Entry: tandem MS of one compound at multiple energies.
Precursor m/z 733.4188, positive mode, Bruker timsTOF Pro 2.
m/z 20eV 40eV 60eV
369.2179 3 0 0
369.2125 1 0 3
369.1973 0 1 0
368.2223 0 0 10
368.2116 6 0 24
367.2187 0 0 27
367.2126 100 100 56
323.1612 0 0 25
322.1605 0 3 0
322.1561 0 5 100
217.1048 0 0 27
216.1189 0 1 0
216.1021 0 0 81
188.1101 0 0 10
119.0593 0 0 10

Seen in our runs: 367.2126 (C21H27N4O2+) tops the low-energy scan, 322.1561 (C19H20N3O2+) tops the high-energy scan.
1. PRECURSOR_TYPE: [2M+H]+
2. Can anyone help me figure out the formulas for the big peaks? 367.2126 C21H27N4O2+; 322.1561 C19H20N3O2+; 216.1021 C13H14NO2+
3. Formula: C21H26N4O2
4. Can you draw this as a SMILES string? Cc1cc(CN(C)C)cc(NC(=O)C2CC(=O)N(C)C2c2cccnc2)c1
